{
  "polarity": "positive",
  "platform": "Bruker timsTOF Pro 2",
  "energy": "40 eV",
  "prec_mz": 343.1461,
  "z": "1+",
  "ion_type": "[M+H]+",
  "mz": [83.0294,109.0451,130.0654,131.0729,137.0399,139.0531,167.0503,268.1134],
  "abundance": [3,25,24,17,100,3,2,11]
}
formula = C19H19FN2O3
smiles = NC(=O)C1Cc2ccccc2CN1Cc1cc(F)cc2c1OCOC2
